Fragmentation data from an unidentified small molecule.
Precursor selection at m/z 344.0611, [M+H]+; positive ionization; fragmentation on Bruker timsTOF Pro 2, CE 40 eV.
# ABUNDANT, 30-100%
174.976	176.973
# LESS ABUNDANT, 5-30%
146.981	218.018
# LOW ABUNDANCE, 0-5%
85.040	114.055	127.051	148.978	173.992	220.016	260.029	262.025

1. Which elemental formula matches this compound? C14H12ClF2N3O3
2. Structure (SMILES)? c1(F)cc(C(=O)N2CCOC(c3nnc(C)o3)C2)c(F)cc1Cl
